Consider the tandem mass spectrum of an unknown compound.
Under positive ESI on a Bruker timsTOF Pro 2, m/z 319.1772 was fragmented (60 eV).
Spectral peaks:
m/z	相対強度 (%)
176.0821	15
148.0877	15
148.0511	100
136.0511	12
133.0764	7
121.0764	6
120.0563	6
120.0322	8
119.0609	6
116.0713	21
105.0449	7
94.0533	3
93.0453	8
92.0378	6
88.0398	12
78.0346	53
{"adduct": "[M+H]+", "formula": "C16H22N4O3", "groups": "amide; pyridine", "smiles": "O=C(COC1CCCC1)NCCCn1nc2ccccn2c1=O"}
